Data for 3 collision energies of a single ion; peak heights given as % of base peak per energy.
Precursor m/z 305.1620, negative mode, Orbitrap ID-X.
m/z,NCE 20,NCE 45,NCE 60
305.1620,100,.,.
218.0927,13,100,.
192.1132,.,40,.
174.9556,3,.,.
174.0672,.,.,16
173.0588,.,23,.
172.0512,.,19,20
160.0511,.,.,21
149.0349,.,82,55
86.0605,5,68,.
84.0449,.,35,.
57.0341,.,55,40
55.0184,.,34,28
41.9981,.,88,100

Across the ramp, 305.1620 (C15H21N4O3-) is the base peak at the low end and 41.9981 (CNO-) at the high end.
1. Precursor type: [M-H]-
2. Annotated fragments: 218.0927 C11H12N3O2-; 192.1132 C10H14N3O-; 174.0672 C9H8N3O-; 173.0588 C9H7N3O-; 172.0512 C9H6N3O-; 160.0511 C8H6N3O-; 86.0605 C4H8NO-; 84.0449 C4H6NO-
3. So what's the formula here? C15H22N4O3
4. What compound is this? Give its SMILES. Cc1nc(N2CCOCC2)ccc1NC(=O)N1CC(CO)C1
